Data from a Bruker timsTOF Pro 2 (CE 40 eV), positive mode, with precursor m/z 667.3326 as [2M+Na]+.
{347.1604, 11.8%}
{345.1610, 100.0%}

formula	C17H26N2O2S
fragments	345.1610 C17H26N2NaO2S+
